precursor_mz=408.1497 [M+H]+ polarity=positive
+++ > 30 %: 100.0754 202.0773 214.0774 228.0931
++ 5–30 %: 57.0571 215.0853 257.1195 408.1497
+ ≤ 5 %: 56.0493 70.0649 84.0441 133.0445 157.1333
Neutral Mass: 407.1427
Formula: C18H22FN5O3S
Fragments: 257.1195 C14H14FN4+, 228.0931 C13H11FN3+, 214.0774 C12H9FN3+, 202.0773 C11H9FN3+, 57.0571 C3H7N+
Rdbe: 10
Smiles: CN(C1CN(c2ccc(-c3ccc(F)cc3)nn2)C1)S(=O)(=O)N1CCOCC1
Instrument: Orbitrap ID-X
Collision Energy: NCE 45
